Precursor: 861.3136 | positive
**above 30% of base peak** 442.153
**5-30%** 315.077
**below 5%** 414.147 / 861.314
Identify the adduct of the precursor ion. [2M+Na]+
State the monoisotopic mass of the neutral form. 419.1627
Neutral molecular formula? C19H25N5O4S
What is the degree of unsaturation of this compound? 10
MS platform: Bruker timsTOF Pro 2
CE: stepped 20/40/60 eV
Collision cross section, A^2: 284.8
